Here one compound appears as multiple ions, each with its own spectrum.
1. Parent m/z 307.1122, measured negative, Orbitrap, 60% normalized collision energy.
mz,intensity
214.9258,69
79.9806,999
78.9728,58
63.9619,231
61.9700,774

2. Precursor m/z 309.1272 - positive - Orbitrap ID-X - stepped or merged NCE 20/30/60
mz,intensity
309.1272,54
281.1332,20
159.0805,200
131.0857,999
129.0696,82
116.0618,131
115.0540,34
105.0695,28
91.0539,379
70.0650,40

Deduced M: 308.1195 from 307.1122 as [M-H]-, 308.1199 from 309.1272 as [M+H]+.
What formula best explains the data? C15H20N2O3S. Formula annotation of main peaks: from the [M-H]- precursor, 79.9806 H2NO2S-; 78.9728 HNO2S-; 63.9619 O2S-; 61.9700 NOS-. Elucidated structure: Cc1cccc(C2(C(=O)N3CCC(S(N)(=O)=O)C3)CC2)c1.
